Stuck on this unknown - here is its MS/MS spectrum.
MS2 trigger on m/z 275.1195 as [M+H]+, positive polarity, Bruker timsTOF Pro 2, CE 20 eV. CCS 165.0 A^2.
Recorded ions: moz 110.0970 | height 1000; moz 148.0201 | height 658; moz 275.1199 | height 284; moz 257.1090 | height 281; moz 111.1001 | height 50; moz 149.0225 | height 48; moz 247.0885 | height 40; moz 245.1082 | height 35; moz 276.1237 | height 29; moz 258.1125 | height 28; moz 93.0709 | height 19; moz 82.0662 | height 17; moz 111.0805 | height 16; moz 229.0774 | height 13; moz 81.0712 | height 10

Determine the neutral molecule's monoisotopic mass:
274.1118
Major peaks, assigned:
257.1090 C15H14FN2O+, 247.0885 C13H12FN2O2+, 245.1082 C14H14FN2O+, 148.0201 C8H3FNO+, 110.0970 C7H12N+
What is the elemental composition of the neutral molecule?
C15H15FN2O2
What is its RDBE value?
9
Propose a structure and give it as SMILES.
N#Cc1cc(C(=O)N2CCCC3OCCC32)ccc1F
